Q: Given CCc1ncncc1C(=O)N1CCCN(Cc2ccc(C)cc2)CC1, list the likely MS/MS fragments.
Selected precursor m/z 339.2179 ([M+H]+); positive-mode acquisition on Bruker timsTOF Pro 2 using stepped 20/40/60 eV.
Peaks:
77.0393 7 C6H5+
79.0549 6 C6H7+
103.0547 6 C8H7+
105.0705 100 C8H9+
235.1557 3 C12H19N4O+
339.2183 28 C20H27N4O+
CCS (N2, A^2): 181.0
